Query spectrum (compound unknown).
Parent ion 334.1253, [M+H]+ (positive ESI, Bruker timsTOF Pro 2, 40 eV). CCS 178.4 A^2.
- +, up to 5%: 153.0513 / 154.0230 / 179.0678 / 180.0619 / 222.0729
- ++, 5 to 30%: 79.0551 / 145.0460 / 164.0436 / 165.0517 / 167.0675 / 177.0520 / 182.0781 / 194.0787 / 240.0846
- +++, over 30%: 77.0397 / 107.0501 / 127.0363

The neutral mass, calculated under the [M+H]+ assumption, is 334.1253 - 1.0073 = 333.1180 Da.
Neutral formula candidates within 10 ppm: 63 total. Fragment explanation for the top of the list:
C11H17F2N7OS -0.9 ppm, 100%
C18H17F2NO3 +1.1 ppm, 100%
C13H15N7O4 -1.6 ppm, 100%
C12H18F2N5O2P +4.2 ppm, 100%
C11H14F3N7O2 +5.8 ppm, 100%
Explained-intensity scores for C18H17F2NO3 and C13H15N7O4 are indistinguishable; the molecular formula is C18H17F2NO3 (+1.1 ppm, RDBE 10).
Interpretation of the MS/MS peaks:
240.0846 C12H12F2NO2+, loss of C6H6O
194.0787 C11H10F2N+, loss of C7H8O3
167.0675 C10H9F2+, loss of C8H9NO3
165.0517 C10H7F2+, loss of C8H11NO3
127.0363 C7H5F2+, loss of C11H13NO3
Bond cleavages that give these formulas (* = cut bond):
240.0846 *CC(=O)N1CC(O)CC1c1ccc(F)c(F)c1
127.0363 *C(*)c1ccc(F)c(F)c1
In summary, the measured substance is O=C(COc1ccccc1)N1CC(O)CC1c1ccc(F)c(F)c1, of composition C18H17F2NO3.
